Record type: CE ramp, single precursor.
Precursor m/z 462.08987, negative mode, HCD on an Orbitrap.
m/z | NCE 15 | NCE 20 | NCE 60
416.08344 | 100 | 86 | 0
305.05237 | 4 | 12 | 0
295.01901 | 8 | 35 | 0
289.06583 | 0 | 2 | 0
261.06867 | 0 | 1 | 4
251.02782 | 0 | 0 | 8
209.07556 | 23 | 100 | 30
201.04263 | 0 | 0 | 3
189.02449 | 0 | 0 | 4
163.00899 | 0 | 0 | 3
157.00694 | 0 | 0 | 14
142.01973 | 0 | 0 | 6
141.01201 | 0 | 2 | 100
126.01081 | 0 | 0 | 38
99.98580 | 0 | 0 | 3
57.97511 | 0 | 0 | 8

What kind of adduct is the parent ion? [M+HCOO]-. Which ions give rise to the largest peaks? 416.08344 C20H19ClN3O3S-, 209.07556 C10H13N2OS-. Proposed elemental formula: C20H20ClN3O3S. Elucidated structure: CNC(=S)N(Cc1ccc(OC)cc1)C1CC(=O)N(c2ccc(Cl)cc2)C1=O.
